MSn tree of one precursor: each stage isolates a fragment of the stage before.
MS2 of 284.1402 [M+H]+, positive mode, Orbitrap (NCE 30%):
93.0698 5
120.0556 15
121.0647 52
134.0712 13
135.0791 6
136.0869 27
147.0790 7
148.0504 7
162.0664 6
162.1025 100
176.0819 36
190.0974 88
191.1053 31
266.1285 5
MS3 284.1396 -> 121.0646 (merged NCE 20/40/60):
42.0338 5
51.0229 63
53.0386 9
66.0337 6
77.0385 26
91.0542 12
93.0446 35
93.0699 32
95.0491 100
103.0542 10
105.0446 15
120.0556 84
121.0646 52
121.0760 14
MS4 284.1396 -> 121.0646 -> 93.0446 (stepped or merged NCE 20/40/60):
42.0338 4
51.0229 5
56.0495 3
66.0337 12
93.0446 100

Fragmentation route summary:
C16H18N3O2+ -(C8H9N3O)-> C8H9O+
Chemical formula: C16H17N3O2. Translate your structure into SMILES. CC(Oc1ccccc1)C(=O)Nc1nccnc1C1CC1.
